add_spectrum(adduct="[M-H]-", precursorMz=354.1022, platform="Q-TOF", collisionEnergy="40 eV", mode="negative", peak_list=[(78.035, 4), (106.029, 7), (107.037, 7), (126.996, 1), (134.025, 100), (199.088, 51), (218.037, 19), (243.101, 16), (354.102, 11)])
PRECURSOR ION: C19H17ClN3O2-
FRAGMENTS: 218.037 C12H9ClNO-; 199.088 C12H11N2O-; 134.025 C7H4NO2-
FORMULA: C19H18ClN3O2
RDBE: 12
SMILES: Cn1cc(CCC(=O)Nc2ccc(Oc3ccccc3Cl)cc2)cn1
